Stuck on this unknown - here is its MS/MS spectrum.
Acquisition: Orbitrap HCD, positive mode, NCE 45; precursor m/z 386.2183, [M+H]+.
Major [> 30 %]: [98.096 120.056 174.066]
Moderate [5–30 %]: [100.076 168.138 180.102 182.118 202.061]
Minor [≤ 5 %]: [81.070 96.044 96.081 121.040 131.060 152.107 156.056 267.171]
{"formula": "C20H27N5O3", "smiles": "O=C(CCc1nc(-c2ccccn2)no1)N1CCC(CN2CCOCC2)CC1"}
